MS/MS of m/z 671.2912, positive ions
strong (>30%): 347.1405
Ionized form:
[2M+Na]+
State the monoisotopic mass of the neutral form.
324.1508
Neutral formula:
C16H24N2O3S
Instrument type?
Bruker timsTOF Pro 2
Energy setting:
20 eV
Collision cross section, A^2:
258.2
